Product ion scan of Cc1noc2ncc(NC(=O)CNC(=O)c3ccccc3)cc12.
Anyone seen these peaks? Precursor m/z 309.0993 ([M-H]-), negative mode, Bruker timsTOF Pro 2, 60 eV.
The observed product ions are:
mzs = [77.0154, 79.0301, 105.0091, 131.0127, 132.0204, 133.0283, 160.0157]
intensities = [98, 34, 56, 79, 238, 211, 999]
